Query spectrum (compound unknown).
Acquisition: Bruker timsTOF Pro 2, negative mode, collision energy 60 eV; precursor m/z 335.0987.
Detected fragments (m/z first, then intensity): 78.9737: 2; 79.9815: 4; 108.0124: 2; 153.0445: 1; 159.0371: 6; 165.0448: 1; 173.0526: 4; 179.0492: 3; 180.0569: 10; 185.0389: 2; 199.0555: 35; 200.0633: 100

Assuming [M-H]-, subtracting the adduct gives 335.0987 + 1.0073 = 336.1060 Da for the neutral.
10 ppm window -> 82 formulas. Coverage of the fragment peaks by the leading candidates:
C13H11F3N8 +0.3 ppm, 96%
C15H14F6N2 -0.4 ppm, 96%
C15H17FN4O2S +1.0 ppm, 100%
C14H22ClFN2O2S -4.4 ppm, 97%
Since C15H17FN4O2S explains more fragment intensity than any rival, it was chosen (+1.0 ppm, RDBE 9).
Product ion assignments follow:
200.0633 C11H7FN3-, loss of C4H9NO2S
180.0569 C11H6N3-, loss of C4H10FNO2S
173.0526 C10H6FN2-, loss of C5H10N2O2S
79.9815 H2NO2S-, loss of C15H14FN3
Substructures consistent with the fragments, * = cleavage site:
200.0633 *Nc1c(C#N)cnc2c(C)cc(F)cc12
180.0569 *Nc1c(C#N)cnc2c(C)cc(*)cc12
173.0526 *Nc1c(*)cnc2c(C)cc(F)cc12
79.9815 *NS(*)(=O)=O
Formula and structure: C15H17FN4O2S; CCS(=O)(=O)NCCNc1c(C#N)cnc2c(C)cc(F)cc12
